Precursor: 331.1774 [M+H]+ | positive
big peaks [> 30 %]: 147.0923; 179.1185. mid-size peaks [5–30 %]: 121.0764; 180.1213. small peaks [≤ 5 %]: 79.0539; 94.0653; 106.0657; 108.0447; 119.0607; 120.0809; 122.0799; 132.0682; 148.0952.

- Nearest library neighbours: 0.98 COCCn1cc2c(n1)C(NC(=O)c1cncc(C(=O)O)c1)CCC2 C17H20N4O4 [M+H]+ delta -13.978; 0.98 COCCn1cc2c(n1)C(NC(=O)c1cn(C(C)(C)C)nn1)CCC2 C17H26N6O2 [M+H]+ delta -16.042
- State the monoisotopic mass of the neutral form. 330.1692
- Formula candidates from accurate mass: C17H22N4O3 (+2.8 ppm), C17H30O2S2 (+4.2 ppm), C11H23N8O2P (+6.0 ppm), C10H27FN6OS2 (+8.9 ppm); 37 CHNOPSFCl formulas within 10 ppm
- Empirical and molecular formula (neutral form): C17H22N4O3
- What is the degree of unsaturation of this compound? 9
- Substructures: amide; methoxy; pyridine; pyrazole
- Structure, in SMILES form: COCCn1cc2c(n1)C(NC(=O)c1cc(OC)ccn1)CCC2
- Instrument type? Bruker timsTOF Pro 2
- Energy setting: 40 eV
- Collision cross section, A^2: 179.4
